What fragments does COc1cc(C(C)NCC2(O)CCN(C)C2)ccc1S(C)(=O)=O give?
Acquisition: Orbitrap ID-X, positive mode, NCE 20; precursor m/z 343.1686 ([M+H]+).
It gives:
84.0807 / 47
94.0651 / 3
100.0756 / 3
114.0913 / 3
129.1023 / 5
131.1179 / 63
151.0754 / 4
213.0583 / 30
242.0852 / 2
343.1686 / 100
